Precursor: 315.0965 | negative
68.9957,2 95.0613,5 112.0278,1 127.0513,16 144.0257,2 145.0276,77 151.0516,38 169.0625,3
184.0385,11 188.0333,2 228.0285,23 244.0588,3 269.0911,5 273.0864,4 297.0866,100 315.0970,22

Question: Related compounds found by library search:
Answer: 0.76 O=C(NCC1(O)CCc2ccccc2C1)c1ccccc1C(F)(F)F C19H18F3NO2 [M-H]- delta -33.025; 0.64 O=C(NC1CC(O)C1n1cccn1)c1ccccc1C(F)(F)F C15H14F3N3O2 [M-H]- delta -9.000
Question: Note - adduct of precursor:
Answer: [M-H]-
Question: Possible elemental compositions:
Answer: C14H15F3N2O3 (+0.9 ppm), C7H21ClN8S2 (+5.9 ppm), C15H22FO2PS (-7.7 ppm), C9H22ClN4O4P (-9.3 ppm); 61 CHNOPSFCl formulas within 10 ppm
Question: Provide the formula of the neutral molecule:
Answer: C14H15F3N2O3
Question: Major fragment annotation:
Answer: 297.0866 C14H12F3N2O2-; 151.0516 C7H7N2O2-; 145.0276 C7H4F3-
Question: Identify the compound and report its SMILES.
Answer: C(=O)(NCC(=O)N1CC(C)(O)C1)c1ccccc1C(F)(F)F
Question: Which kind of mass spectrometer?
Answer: Bruker timsTOF Pro 2
Question: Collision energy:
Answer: stepped 20/40/60 eV
Question: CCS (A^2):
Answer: 175.4
